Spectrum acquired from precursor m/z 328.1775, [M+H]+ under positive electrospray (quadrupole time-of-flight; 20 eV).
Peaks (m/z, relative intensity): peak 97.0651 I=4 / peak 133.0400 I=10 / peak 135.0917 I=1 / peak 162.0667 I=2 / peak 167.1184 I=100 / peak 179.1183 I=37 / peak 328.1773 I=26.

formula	C17H21N5O2
fragments	179.1183 C10H15N2O+, 167.1184 C9H15N2O+, 133.0400 C7H5N2O+, 97.0651 C6H9O+
smiles	Cn1nccc1C1OCCCC1CNC(=O)c1ccc(C#N)n1C
